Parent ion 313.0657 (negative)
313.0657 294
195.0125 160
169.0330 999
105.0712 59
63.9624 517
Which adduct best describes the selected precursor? [M-H]-. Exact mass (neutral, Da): 314.0725. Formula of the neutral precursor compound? C16H14N2O3S. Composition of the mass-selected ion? C16H13N2O3S-. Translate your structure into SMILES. N#Cc1ccc(NC(=O)CS(=O)(=O)Cc2ccccc2)cc1. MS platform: Orbitrap ID-X. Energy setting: 20% (normalized).
